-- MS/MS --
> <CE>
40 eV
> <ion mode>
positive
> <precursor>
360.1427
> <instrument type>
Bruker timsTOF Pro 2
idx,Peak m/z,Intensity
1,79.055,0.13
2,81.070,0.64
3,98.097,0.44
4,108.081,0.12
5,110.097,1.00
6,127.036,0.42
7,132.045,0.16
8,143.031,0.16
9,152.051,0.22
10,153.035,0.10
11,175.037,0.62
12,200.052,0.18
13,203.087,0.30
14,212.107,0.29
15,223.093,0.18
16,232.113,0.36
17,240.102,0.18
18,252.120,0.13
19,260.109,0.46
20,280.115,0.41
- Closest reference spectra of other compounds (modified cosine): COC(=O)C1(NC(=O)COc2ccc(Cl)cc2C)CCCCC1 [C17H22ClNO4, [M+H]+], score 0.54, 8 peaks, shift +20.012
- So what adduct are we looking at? [M+H]+
- What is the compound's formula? C17H20F3NO4
- What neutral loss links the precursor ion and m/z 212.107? C3H7F3O3
- Present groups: ester, amide, methoxy, benzene ring, trifluoromethyl
- Give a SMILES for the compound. C(Oc1ccccc1C(F)(F)F)C(=O)NC1(C(=O)OC)CCCCC1
